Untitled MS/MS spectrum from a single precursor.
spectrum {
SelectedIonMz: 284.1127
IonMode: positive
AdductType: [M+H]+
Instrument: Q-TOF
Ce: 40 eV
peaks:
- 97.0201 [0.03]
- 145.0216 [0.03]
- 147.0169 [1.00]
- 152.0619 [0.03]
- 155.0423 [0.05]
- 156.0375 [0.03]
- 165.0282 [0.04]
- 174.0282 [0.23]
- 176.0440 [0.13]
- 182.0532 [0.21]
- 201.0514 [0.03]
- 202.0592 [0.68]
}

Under [M+H]+, neutral M equals 284.1127 - 1.0073 = 283.1054 Da.
Candidate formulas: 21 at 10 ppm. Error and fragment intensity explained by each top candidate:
C13H17NO6 -0.6 ppm, 40%
C9H13F4N5O -0.7 ppm, 41%
C7H18FN7S2 +1.8 ppm, 95%
C12H12F3N5 +3.3 ppm, 96%
C9H16F3N5S -8.6 ppm, 41%
Tie-break: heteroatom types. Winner C12H12F3N5 (+3.3 ppm, RDBE 8); runner-up C7H18FN7S2 needs more element kinds.
Peak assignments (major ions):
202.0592 C8H7F3N3+, loss of C4H6N2
182.0532 C8H6F2N3+, loss of C4H7FN2
176.0440 C6H5F3N3+, loss of C6H8N2
174.0282 C6H3F3N3+, loss of C6H10N2
165.0282 C8H3F2N2+, loss of C4H10FN3
156.0375 C6H4F2N3+, loss of C6H9FN2
155.0423 C7H5F2N2+, loss of C5H8FN3
147.0169 C5H2F3N2+, loss of C7H11N3
Explained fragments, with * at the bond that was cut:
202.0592 *C1CN(c2nccc(C(F)(F)F)n2)C1
147.0169 *c1nccc(C(F)(F)F)n1
Identified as 2-[3-(4-methyl-1H-pyrazol-1-yl)azetidin-1-yl]-4-(trifluoromethyl)pyrimidine (C12H12F3N5); SMILES: c1(N2CC(n3cc(C)cn3)C2)nccc(C(F)(F)F)n1
